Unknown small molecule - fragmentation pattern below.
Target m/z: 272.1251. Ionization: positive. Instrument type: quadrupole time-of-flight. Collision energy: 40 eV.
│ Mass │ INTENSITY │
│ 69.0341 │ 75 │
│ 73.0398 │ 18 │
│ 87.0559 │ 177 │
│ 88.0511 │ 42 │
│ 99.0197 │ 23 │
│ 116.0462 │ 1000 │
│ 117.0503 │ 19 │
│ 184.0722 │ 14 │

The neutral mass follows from [M+H]+ as 272.1251 - 1.0073 = 271.1178 Da.
Q: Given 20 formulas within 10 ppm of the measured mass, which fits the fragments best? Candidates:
C11H17N3O5 +3.7 ppm, 99%
C9H19F2N3O2S +4.5 ppm, 98%
C9H14FN7O2 -5.4 ppm, 100%
C10H18N5O2P -7.3 ppm, 98%
Tie-break: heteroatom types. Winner C11H17N3O5 (+3.7 ppm, RDBE 5); runner-up C9H14FN7O2 needs more element kinds.
Working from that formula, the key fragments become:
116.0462 C3H6N3O2+, loss of C8H12O3
87.0559 C3H7N2O+, loss of C8H11NO4
69.0341 C4H5O+, loss of C7H13N3O4
Substructures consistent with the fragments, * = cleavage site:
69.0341 *C1COCC1*
Thus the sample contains rac-N-[(3R,4S)-4-ethoxyoxolan-3-yl]-2-(5-methyl-2-oxo-2,3-dihydro-1,3,4-oxadiazol-3-yl)acetamide (C11H17N3O5), drawn as CCOC1COCC1NC(=O)Cn1nc(C)oc1=O.
